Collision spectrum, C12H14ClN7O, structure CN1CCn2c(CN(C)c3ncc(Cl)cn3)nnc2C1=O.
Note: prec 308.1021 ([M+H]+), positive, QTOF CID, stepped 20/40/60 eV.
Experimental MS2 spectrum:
308.1027 : 94 | 181.0282 : 6 | 156.0332 : 100 | 130.0181 : 8 | 129.0222 : 12 | 115.0078 : 5 | 114.0111 : 6 | 112.9911 : 5
Ion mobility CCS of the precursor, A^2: 169.6
